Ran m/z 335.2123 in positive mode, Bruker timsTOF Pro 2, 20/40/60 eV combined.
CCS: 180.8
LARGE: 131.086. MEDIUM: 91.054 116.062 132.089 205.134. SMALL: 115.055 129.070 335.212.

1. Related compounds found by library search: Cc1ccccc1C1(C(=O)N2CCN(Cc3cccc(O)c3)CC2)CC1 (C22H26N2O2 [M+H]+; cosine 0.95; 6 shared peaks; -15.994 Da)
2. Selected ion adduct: [M+H]+
3. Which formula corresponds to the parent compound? C22H26N2O
4. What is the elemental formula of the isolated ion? C22H27N2O+
5. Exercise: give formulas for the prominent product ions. 205.134 C12H17N2O+; 131.086 C10H11+; 129.070 C10H9+; 116.062 C9H8+; 115.055 C9H7+; 91.054 C7H7+
6. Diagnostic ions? 91.054 = benzyl/tropylium
7. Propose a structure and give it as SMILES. O=C1CC(CNCc2ccc3c(c2)CCC3)CN1Cc1ccccc1
